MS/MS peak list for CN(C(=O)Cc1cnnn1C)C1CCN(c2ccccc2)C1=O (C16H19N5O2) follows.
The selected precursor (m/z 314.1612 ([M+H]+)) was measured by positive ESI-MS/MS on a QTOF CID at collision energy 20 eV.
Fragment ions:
96.045 151 C5H6NO+
124.051 57 C5H6N3O+
191.119 152 C11H15N2O+
286.155 999
314.161 194 C16H20N5O2+
Collision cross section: 176.9
